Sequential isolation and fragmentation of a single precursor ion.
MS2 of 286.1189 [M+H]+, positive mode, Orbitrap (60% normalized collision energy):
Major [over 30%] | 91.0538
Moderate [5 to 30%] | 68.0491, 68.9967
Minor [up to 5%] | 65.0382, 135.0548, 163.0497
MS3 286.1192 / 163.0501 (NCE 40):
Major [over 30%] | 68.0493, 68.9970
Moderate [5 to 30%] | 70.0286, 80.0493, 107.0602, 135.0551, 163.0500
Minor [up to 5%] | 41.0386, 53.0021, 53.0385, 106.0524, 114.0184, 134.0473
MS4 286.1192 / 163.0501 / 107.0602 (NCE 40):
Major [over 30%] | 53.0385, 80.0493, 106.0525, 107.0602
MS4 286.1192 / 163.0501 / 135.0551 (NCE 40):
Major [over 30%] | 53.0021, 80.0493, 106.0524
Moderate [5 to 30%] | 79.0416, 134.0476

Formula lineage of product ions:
C15H16N3O3+, minus C7H9NO gives C8H7N2O2+, minus C2O2 gives C6H7N2+
C15H16N3O3+, minus C7H9NO gives C8H7N2O2+, minus CO gives C7H7N2O+
Formula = C15H15N3O3
Name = N-(benzyloxy)-2-cyclopropyl-6-oxo-1,6-dihydropyrimidine-5-carboxamide
Smiles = O=C(NOCc1ccccc1)c1cnc(C2CC2)[nH]c1=O
